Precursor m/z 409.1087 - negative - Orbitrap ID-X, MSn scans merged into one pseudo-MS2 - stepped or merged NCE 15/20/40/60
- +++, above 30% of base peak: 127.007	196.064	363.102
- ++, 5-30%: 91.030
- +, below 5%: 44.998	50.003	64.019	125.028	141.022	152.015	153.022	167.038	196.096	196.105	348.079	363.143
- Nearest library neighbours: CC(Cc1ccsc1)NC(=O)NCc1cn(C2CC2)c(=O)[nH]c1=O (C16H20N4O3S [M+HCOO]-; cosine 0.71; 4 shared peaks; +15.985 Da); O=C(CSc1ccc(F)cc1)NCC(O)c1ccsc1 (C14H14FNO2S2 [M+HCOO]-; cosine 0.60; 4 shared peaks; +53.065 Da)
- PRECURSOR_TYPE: [M+HCOO]-
- Determine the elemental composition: C17H18ClFN4O2
- Label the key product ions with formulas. 363.102 C17H17ClFN4O2-; 196.064 C9H11ClN3-; 152.015 C7H3FNO2-; 127.007 C5H4ClN2-; 91.030 C5H3N2-
- Neutral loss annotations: CH2O2 (formic acid from the adduct) to 363.102
- Propose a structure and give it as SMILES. c1cc(NC(=O)N2CCN(c3ccncc3Cl)CC2)cc(F)c1OC
